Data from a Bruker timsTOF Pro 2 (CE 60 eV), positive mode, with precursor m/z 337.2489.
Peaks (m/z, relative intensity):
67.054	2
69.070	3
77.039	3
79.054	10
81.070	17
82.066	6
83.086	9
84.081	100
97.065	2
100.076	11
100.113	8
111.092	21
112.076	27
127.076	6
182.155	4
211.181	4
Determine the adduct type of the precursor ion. [M+H]+. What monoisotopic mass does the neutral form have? 336.2413. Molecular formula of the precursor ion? C19H33N2O3+. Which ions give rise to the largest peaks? 112.076 C6H10NO+, 111.092 C6H11N2+, 100.113 C6H14N+, 100.076 C5H10NO+, 84.081 C5H10N+, 83.086 C6H11+, 81.070 C6H9+, 79.054 C6H7+. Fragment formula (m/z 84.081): C5H10N+. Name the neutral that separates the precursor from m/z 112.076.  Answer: C13H23NO2. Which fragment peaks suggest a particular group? 84.081 = tetrahydropyridinium (piperidine type). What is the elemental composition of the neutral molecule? C19H32N2O3. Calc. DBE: 5. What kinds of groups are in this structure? amide; piperidine. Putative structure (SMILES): C1CCCC(NC(=O)C2CCCN(C(=O)C3CCOC(C)C3)C2)C1.
